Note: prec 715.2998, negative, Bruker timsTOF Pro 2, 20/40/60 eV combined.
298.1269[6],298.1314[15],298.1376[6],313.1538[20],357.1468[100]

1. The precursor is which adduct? [2M-H]-
2. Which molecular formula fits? C19H22N2O5
3. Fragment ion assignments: 357.1468 C19H21N2O5-; 313.1538 C18H21N2O3-
4. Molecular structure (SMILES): C12(C(=O)O)CCCC1N(C(=O)c1cc3cc(OC)c(OC)cc3[nH]1)CC2
